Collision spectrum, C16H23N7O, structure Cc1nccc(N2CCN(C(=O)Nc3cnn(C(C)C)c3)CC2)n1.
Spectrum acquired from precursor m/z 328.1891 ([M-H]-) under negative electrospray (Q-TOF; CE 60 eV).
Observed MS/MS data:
**big peaks (> 30 %)** 108.057 [C5H6N3-]
**mid-size peaks (5–30 %)** 93.046 [C5H5N2-],108.021 [C4H2N3O-],122.073 [C6H8N3-]
**small peaks (≤ 5 %)** 95.062 [C5H7N2-]
